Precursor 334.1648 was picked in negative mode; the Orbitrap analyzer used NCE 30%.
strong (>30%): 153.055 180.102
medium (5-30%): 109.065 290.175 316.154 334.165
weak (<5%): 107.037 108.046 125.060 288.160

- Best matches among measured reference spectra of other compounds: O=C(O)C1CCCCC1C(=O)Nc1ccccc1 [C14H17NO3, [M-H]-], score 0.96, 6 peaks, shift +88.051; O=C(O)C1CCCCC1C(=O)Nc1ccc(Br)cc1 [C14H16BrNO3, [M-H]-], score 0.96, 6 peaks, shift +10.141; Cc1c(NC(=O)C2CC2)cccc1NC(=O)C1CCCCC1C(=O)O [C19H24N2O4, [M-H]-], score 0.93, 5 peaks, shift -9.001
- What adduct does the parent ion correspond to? [M-H]-
- Elemental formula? C18H25NO5
- MS2 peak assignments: 316.154 C18H22NO4-; 180.102 C10H14NO2-; 153.055 C8H9O3-
- Structure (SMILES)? CCOCCOc1cccc(NC(=O)C2CCCCC2C(=O)O)c1
- What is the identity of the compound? 2-{[3-(2-ethoxyethoxy)anilino]carbonyl}cyclohexanecarboxylic acid
